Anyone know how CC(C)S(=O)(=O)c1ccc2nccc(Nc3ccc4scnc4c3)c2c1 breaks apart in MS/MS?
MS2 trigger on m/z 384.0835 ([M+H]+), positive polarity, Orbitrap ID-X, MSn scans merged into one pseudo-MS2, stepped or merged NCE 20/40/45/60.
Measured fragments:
Dominant (above 30% of base peak):
277.0673 342.0370 [C16H12N3O2S2+] 384.0852 [C19H18N3O2S2+]
Intermediate (5-30%):
243.0794 244.0872 276.0595 [C16H10N3S+] 309.0574
Minor (below 5%):
242.0715 275.0518 278.0752 [C16H12N3S+]
